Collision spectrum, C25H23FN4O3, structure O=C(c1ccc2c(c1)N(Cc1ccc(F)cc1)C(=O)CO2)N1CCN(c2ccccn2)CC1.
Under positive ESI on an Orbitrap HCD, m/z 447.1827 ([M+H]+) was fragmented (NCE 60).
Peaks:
big peaks (> 30 %)	109.044 [C7H6F+]; 284.072 [C16H11FNO3+]
mid-size peaks (5–30 %)	148.039 [C8H6NO2+]
small peaks (≤ 5 %)	121.044; 147.031; 256.077 [C15H11FNO2+]
